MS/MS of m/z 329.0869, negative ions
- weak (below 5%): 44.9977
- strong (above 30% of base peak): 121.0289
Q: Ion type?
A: [M+HCOO]-
Q: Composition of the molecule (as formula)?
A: C13H16O7
Q: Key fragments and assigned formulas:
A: 121.0289 C7H5O2-; 44.9977 CHO2-
Q: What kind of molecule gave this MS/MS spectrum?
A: Organic oxygen compounds > Organooxygen compounds > Carbohydrates and carbohydrate conjugates
Q: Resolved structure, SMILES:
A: O=Cc1ccc(OC2OC(CO)C(O)C(O)C2O)cc1
Q: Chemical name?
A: Helicide
Q: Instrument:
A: Orbitrap ID-X
Q: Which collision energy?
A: stepped or merged NCE 15/20/60
